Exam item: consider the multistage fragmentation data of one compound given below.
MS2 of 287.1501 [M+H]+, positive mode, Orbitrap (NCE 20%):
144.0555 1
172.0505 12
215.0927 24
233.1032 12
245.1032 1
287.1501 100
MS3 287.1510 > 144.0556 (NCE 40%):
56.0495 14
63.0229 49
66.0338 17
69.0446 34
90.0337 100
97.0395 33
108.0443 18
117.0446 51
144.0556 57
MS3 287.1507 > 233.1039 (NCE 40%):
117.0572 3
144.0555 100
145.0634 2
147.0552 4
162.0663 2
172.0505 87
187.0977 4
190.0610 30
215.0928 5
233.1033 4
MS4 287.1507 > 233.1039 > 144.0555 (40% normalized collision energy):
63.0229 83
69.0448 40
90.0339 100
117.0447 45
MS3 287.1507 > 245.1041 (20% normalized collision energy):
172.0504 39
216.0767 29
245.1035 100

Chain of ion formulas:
C15H19N4O2+ -(C7H13NO2)-> C8H6N3+
C15H19N4O2+ -(C4H6)-> C11H13N4O2+ -(C3H7NO2)-> C8H6N3+
C15H19N4O2+ -(C3H6)-> C12H13N4O2+
Deduce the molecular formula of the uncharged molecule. C15H18N4O2. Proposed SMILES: CC1CCOCCN1C(=O)c1ccnc(-n2cccn2)c1.
